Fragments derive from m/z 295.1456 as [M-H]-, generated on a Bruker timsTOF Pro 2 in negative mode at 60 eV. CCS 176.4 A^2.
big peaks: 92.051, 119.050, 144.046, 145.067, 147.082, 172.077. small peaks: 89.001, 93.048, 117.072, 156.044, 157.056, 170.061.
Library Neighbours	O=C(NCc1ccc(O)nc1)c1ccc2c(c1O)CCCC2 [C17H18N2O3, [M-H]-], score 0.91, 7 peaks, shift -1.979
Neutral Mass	296.1525
Formula	C18H20N2O2
Precursor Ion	C18H19N2O2-
Fragments	172.077 C11H10NO-, 170.061 C11H8NO-, 147.082 C10H11O-, 145.067 C10H9O-, 144.046 C9H6NO-, 119.050 C8H7O-, 92.051 C6H6N-
Name	1-hydroxy-N-[2-(pyridin-3-yl)ethyl]-5,6,7,8-tetrahydronaphthalene-2-carboxamide
Smiles	n1cccc(CCNC(=O)c2ccc3c(c2O)CCCC3)c1
